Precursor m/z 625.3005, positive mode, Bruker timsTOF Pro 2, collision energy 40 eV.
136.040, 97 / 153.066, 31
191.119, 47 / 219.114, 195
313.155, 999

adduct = [2M+H]+
formula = C18H20N2O3
smiles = Cn1ccc(C(=O)NC2CCCC2Oc2ccccc2)cc1=O
